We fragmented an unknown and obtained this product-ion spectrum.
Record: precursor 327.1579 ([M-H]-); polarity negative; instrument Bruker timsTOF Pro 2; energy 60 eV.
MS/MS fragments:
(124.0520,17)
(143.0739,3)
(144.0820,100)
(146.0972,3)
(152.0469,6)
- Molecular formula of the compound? C16H20N6O2
- Please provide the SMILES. Cc1cc2c(cc1C)N(C(=O)C(C)NC(=O)Cn1cnnn1)CC2
